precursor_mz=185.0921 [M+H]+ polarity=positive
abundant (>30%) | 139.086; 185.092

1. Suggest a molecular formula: C8H12N2O3
2. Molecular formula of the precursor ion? C8H13N2O3+
3. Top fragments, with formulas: 139.086 C7H11N2O+
4. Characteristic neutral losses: CH2O2 (formic acid (or H2O + CO)) to 139.086
5. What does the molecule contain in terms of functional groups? carboxylic acid, urea
6. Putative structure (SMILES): C1(=O)N(CC(=O)O)CCN1C1CC1
7. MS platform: Orbitrap ID-X
8. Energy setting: NCE 20%
